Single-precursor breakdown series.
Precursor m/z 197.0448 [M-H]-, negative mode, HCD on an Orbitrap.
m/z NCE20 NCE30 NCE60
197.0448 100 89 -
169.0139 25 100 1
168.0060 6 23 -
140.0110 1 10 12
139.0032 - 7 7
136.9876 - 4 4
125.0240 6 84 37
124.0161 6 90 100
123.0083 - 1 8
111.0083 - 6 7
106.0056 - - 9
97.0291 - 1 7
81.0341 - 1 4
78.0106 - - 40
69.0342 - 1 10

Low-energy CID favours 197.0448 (C9H9O5-), whereas high-energy CID favours 124.0161 (C6H4O3-).
FRAGMENTS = 169.0139 C7H5O5-; 168.0060 C7H4O5-; 140.0110 C6H4O4-; 125.0240 C6H5O3-; 124.0161 C6H4O3-; 78.0106 C5H2O-
FORMULA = C9H10O5
CLASS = Benzoic acids and derivatives
SMILES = CCOC(=O)c1cc(O)c(O)c(O)c1
NAME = Ethyl gallate
